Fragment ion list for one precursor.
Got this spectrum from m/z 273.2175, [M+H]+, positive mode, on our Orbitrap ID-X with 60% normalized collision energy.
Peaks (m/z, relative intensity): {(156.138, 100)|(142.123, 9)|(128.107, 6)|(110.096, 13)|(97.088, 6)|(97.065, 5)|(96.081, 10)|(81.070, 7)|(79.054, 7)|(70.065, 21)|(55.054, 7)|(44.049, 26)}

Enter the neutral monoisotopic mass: 272.2100
For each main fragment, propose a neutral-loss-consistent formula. 156.138 C9H18NO+, 70.065 C4H8N+, 44.049 C2H6N+
Based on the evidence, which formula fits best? C14H28N2O3
Determine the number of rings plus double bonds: 2
Propose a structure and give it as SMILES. CN(C(=O)OC(C)(C)C)C(CN)CC1CCCOC1
